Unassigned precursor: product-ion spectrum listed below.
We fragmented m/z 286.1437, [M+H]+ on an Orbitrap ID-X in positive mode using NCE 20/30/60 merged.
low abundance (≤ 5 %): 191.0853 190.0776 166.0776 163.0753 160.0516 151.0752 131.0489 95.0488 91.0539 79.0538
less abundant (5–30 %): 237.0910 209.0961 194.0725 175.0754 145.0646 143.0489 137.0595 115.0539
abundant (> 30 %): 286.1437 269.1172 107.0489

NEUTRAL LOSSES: H3N (ammonia) to 269.1172
FORMULA: C17H19NO3
NAME: Coclaurine
SMILES: COc1cc2c(cc1O)C(Cc1ccc(O)cc1)NCC2
